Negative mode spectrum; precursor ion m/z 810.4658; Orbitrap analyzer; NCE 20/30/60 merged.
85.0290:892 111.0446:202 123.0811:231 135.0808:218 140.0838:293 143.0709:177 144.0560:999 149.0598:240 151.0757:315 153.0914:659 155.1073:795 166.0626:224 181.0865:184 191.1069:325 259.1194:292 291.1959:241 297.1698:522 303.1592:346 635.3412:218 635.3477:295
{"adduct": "[M-H]-", "formula": "C43H65N5O10", "fragments": "259.1194 C13H15N4O2-; 144.0560 C8H6N3-; 143.0709 C7H11O3-; 123.0811 C8H11O-; 111.0446 C6H7O2-; 85.0290 C4H5O2-", "smiles": "CCC1OC(=O)C(C)C(=O)C(C)C(OC2OC(C)CC(N(C)C)C2O)C(C)(OC)CC(C)C(=O)C(C)C2N(CCCCn3cnc(-c4cccnc4)c3)C(=O)OC12C", "name": "Telithromycin"}
